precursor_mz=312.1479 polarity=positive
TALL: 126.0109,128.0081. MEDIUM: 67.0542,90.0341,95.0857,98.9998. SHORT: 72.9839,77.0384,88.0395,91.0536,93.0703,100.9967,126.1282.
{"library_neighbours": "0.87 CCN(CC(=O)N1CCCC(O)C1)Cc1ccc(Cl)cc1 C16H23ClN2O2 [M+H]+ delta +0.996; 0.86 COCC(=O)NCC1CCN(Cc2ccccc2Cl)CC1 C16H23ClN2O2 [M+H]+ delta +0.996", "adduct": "[M+H]+", "neutral_mass": "311.1401", "candidate_formulas": "C15H22ClN3O2 (+1.8 ppm), C8H19ClFN9O (+6.8 ppm), C10H19F6N3O (-8.4 ppm); 30 CHNOPSFCl formulas within 10 ppm", "formula": "C15H22ClN3O2", "smiles": "CN(CC1CCCCC1O)C(=O)NCc1ccc(Cl)cn1", "instrument": "Bruker timsTOF Pro 2", "collision_energy": "60 eV", "ccs": "173.2"}
